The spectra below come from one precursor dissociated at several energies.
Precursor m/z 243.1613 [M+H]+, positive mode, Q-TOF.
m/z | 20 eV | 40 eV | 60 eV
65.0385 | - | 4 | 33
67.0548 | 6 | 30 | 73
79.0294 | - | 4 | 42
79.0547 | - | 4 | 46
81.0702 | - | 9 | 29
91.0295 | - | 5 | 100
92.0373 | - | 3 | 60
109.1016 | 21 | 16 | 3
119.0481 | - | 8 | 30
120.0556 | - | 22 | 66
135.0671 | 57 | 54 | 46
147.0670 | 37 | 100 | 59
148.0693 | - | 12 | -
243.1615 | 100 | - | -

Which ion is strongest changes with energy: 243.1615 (C14H19N4+) at the low end, 91.0295 (C5H3N2+) at the high end.
1. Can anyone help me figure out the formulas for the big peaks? 147.0670 C7H7N4+, 135.0671 C6H7N4+, 120.0556 C6H6N3+, 119.0481 C6H5N3+, 109.1016 C8H13+, 92.0373 C5H4N2+, 91.0295 C5H3N2+, 81.0702 C6H9+
2. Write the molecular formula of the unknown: C14H18N4
3. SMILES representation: Cc1cc(C#N)c(NCCC2=CCCCC2)nn1
